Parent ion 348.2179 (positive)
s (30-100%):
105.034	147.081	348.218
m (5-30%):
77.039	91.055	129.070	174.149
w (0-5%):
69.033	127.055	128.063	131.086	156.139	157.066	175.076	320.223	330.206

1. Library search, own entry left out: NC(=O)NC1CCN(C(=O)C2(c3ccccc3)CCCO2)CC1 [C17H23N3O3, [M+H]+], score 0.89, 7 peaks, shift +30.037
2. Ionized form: [M+H]+
3. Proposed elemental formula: C20H29NO4
4. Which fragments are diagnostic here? 77.039 = phenyl
5. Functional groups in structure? amide, alcohol, benzene ring, piperidine
6. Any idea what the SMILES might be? O=C(N1CCC(CCO)(CCO)CC1)C1(c2ccccc2)CCCO1
7. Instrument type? Bruker timsTOF Pro 2
8. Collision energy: stepped 20/40/60 eV
9. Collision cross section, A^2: 180.1
